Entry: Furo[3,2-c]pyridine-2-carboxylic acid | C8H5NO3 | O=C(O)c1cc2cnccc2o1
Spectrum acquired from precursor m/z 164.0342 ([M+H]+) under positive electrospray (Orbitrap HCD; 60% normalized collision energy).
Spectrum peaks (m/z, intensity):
strong (>30%): 120.0442 [C7H6NO+] 92.0492 [C6H6N+] 65.0383
medium (5-30%): 78.0336
weak (<5%): 164.0341 [C8H6NO3+] 77.0019
